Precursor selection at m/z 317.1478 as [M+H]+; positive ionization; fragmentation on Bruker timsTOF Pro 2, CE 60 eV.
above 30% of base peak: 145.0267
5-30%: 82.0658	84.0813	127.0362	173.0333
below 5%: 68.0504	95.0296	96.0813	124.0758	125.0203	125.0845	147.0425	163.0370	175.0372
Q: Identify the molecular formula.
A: C15H19F3N2O2
Q: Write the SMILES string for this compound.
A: C(F)(F)(F)c1ccc(OCC(=O)N2CCCC(NC)C2)cc1
